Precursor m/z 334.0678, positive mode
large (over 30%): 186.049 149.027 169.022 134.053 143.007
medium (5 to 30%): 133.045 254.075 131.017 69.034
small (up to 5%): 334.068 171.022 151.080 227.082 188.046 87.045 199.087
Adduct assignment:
[M+H]+
Monoisotopic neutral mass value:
333.0602
Based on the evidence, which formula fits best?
C14H17ClFNO3S
Major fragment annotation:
186.049 C9H10ClFN+; 169.022 C9H7ClF+; 149.027 C5H9O3S+; 143.007 C7H5ClF+; 134.053 C9H7F+
What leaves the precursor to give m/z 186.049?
C5H8O3S
SMILES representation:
CC(CS(C)(=O)=O)C(=O)NC1CC1c1ccc(Cl)c(F)c1
Which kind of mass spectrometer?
Bruker timsTOF Pro 2
Energy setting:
stepped 20/40/60 eV
CCS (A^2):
180.9
